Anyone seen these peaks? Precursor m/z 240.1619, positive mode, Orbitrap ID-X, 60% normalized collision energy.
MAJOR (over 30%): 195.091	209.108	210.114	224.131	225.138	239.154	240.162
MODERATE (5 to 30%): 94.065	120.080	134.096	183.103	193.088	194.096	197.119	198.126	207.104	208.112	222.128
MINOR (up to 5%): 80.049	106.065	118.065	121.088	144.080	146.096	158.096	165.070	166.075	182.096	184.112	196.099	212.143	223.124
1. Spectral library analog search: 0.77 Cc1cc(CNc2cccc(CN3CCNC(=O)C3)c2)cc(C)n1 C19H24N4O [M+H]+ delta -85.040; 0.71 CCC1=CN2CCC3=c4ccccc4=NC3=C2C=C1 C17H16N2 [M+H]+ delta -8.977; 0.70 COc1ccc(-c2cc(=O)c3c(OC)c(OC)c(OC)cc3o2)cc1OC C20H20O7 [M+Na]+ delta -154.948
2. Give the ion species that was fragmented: [M]+
3. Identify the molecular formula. C16H20N2
4. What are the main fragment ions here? 239.154 C16H19N2+, 225.138 C15H17N2+, 224.131 C15H16N2+
5. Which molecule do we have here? 3,3',5,5'-Tetramethylbenzidine
6. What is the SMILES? c1(-c2cc(C)c(N)c(C)c2)cc(C)c(N)c(C)c1
